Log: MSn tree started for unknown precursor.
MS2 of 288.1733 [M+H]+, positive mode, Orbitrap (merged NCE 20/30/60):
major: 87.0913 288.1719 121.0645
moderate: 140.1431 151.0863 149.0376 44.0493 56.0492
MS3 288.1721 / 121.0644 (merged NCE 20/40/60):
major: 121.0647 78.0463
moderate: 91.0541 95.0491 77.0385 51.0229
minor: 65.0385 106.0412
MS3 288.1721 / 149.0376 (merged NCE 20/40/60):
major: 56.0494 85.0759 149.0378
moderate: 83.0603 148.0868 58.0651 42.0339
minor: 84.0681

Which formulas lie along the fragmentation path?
C13H26N3O2S+, minus C9H17N gives C4H9N2O2S+
Formula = C13H25N3O2S
Smiles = O=S(=O)(N1CCNCC1)N1CCCCC1C1CCC1
